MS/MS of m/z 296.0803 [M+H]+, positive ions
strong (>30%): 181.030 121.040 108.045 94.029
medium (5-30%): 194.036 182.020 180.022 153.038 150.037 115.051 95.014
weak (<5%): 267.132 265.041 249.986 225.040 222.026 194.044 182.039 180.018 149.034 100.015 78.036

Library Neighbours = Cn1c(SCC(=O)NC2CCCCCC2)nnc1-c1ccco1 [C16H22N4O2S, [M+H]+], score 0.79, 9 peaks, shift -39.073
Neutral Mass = 295.0739
Candidate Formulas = C6H13F4N5O2S (+1.4 ppm), C11H13N5O3S (-3.0 ppm), C9H18ClF3NO2P (+4.9 ppm), C13H14ClF4N (-7.0 ppm); 43 CHNOPSFCl formulas within 10 ppm
Formula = C11H13N5O3S
Fragments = 180.022 C7H6N3OS+; 115.051 C4H7N2O2+
Rdbe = 8
Smiles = CNC(=O)NC(=O)CSc1nnc(-c2ccco2)n1C
Instrument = Bruker timsTOF Pro 2
Collision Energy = 40 eV
Ccs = 225.4
